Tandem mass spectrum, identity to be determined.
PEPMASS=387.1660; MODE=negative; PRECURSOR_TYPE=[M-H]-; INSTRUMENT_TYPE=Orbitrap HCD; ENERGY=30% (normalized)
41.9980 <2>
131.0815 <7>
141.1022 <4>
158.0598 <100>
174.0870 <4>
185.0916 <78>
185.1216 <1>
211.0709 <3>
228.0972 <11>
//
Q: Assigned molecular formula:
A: C19H24N4O5
Q: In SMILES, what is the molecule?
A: CC(=O)c1cn(CCC(=O)NC(CCCNC(N)=O)C(=O)O)c2ccccc12
